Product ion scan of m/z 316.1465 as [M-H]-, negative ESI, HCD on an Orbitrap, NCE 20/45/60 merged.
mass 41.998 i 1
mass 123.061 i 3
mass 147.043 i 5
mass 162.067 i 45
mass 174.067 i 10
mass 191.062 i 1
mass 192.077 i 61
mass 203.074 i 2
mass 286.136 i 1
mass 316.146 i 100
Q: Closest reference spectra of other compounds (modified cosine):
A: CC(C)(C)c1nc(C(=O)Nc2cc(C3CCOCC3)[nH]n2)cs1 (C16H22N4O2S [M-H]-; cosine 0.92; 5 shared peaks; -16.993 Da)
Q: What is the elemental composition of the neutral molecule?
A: C17H20FN3O2
Q: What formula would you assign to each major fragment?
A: 192.077 C9H10N3O2-, 174.067 C9H8N3O-, 162.067 C8H8N3O-, 147.043 C7H5N3O-
Q: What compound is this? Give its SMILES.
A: c1(C(=O)Nc2cc(C3CCOCC3)[nH]n2)cc(C)c(F)c(C)c1
